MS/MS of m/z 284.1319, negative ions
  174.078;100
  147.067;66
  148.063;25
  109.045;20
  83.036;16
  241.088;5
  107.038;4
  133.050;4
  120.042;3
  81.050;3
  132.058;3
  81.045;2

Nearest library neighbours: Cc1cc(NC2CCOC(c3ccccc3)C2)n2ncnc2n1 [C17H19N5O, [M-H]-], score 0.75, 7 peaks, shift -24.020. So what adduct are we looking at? [M-H]-. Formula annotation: C15H16FN5. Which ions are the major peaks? 174.078 C8H8N5-, 148.063 C6H6N5-, 147.067 C7H7N4-. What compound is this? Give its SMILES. n1cnc2nc(C)cc(NC(C)Cc3ccc(F)cc3)n12. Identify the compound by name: N-[1-(4-fluorophenyl)propan-2-yl]-5-methyl-[1,2,4]triazolo[1,5-a]pyrimidin-7-amine. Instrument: Bruker timsTOF Pro 2. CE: 40 eV. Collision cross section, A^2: 168.7.
